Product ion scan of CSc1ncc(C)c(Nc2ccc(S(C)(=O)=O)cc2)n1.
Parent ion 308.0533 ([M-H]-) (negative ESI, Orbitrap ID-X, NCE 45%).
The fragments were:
m/e: 57.9755; 122.0249; 202.0449; 218.0398; 229.0684; 230.0399; 232.0556; 234.0475; 245.0634; 246.0349; 292.0230; 308.0545
INTENSITY: 4; 3; 5; 9; 100; 2; 18; 3; 11; 18; 6; 29
ion: -; -; C10H8N3S-; C10H8N3OS-; C12H11N3S-; C11H8N3OS-; C11H10N3OS-; -; C12H11N3OS-; C11H8N3O2S-; C12H10N3O2S2-; C13H14N3O2S2-
